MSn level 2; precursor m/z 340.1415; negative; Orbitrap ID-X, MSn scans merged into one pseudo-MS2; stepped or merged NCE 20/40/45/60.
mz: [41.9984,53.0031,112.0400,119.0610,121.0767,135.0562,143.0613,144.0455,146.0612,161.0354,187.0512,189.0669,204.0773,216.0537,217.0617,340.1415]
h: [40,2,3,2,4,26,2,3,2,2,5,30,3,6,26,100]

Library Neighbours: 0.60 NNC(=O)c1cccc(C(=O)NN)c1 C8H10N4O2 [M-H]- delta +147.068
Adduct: [M-H]-
Formula: C17H19N5O3
Fragments: 217.0617 C11H9N2O3-, 189.0669 C10H9N2O2-, 41.9984 CNO-
Diagnostic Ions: 41.9984 = cyanate
Smiles: CN1C(=O)CC(C(=O)Nc2cccc(C(N)=O)c2)C1c1ccnn1C
